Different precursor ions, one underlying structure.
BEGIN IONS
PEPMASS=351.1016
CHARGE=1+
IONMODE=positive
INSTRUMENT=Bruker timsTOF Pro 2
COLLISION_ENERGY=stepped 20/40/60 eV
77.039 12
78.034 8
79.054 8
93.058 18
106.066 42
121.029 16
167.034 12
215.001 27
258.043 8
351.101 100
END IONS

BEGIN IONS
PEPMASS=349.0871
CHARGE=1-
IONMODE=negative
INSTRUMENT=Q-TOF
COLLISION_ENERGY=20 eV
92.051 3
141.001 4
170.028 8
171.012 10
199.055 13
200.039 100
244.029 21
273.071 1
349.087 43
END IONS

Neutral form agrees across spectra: 350.0943 from 351.1016 as [M+H]+; 350.0944 from 349.0871 as [M-H]-.
- Which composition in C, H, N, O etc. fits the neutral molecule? C16H18N2O5S
- Major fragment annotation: from the [M-H]- precursor, 244.029 C9H10NO5S-; 200.039 C8H10NO3S-; 199.055 C8H11N2O2S-; 171.012 C7H7O3S-; 170.028 C7H8NO2S-
- Putative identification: 4-methoxy-3-{methyl[2-(pyridin-3-yl)ethyl]sulfamoyl}benzoic acid
- Best-matching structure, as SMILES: COc1ccc(C(=O)O)cc1S(=O)(=O)N(C)CCc1cccnc1
